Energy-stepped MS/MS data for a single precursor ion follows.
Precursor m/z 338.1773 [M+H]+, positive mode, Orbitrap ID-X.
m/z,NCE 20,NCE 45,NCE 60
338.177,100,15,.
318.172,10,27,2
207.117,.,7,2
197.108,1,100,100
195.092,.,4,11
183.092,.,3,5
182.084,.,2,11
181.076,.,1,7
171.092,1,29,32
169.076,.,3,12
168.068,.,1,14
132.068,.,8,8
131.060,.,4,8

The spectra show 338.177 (C19H21FN5+) as the strongest signal at low energy, with 197.108 (C13H13N2+) taking its place at high energy.
Question: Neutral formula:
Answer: C19H20FN5
Question: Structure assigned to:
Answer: 2-[1-(6-ethyl-5-fluoropyrimidin-4-yl)piperidin-4-yl]-1,8-naphthyridine
Question: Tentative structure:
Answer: CCc1ncnc(N2CCC(c3ccc4cccnc4n3)CC2)c1F
